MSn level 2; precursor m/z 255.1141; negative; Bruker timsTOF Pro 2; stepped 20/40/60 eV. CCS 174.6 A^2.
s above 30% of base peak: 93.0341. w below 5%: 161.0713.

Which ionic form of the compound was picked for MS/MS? [M-H]-
Give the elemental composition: C15H16N2O2
Fragmentation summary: 93.0341 C6H5O-
Suggested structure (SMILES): O=C(CCCOc1ccccc1)Nc1ccncc1
